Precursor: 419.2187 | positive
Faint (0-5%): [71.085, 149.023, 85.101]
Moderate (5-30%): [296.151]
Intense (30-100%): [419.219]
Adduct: [M+H]+. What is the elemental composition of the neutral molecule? C23H26N6O2. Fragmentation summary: 296.151 C16H18N5O+, 71.085 C5H11+. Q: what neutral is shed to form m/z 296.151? C7H9NO. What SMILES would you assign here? COc1ccccc1NC(=O)Nc1cccc(-c2ccc(N3CCN(C)CC3)nn2)c1. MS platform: Orbitrap ID-X. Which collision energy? NCE 20%.
